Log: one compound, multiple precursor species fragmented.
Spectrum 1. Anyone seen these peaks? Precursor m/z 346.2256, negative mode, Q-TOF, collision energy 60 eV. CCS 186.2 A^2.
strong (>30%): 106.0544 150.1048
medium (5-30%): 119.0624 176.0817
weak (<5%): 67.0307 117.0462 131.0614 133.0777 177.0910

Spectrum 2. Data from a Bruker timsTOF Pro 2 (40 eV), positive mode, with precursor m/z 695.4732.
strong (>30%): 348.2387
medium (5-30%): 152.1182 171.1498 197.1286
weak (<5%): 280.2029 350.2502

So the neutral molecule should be 347.2329 from 346.2256 as [M-H]-; 347.2330 from 695.4732 as [2M+H]+.
Formula: C18H29N5O2
Fragments: from the [M-H]- precursor, 176.0817 C9H10N3O-; 150.1048 C8H12N3-; 133.0777 C8H9N2-; 119.0624 C7H7N2-; 106.0544 C6H6N2-
Smiles: CC(=O)N1CCC(CCNC(=O)N2CCCCC2c2cn[nH]c2)CC1
Name: N-[2-(1-acetylpiperidin-4-yl)ethyl]-2-(1H-pyrazol-4-yl)piperidine-1-carboxamide
